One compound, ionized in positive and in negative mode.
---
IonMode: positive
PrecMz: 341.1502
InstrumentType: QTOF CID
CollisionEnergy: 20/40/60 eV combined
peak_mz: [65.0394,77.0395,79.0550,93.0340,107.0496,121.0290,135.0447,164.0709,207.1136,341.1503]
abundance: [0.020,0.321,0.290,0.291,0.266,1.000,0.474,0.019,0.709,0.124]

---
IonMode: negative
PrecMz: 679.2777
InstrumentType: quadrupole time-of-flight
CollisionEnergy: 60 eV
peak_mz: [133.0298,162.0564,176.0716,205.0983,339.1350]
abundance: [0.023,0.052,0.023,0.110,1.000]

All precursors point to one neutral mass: 340.1429 from 341.1502 as [M+H]+; 340.1425 from 679.2777 as [2M-H]-.
1. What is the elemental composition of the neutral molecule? C19H20N2O4
2. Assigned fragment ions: from the [M+H]+ precursor, 207.1136 C11H15N2O2+; 135.0447 C8H7O2+; 121.0290 C7H5O2+; 93.0340 C6H5O+; 77.0395 C6H5+
3. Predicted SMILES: O=C(c1cccc(O)c1)N1CCN(C(=O)C2CC2c2ccco2)CC1
